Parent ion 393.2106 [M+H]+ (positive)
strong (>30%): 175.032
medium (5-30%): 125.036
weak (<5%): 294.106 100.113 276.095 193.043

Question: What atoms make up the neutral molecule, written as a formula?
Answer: C20H26F2N4O2
Question: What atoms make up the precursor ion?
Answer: C20H27F2N4O2+
Question: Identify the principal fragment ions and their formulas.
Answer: 294.106 C14H14F2N3O2+, 175.032 C6H5F2N2O2+, 125.036 C5H5N2O2+
Question: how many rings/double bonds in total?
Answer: 9
Question: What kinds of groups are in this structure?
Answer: amide; tertiary amine; benzene ring; piperidine; pyrazole
Question: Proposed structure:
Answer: CC1CCN(C(CNC(=O)c2cc(OC(F)F)n(C)n2)c2ccccc2)CC1
Question: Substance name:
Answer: 5-(difluoromethoxy)-1-methyl-N-[2-(4-methylpiperidin-1-yl)-2-phenylethyl]-1H-pyrazole-3-carboxamide
Question: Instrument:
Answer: Bruker timsTOF Pro 2
Question: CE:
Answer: 40 eV
Question: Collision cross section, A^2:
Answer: 196.3
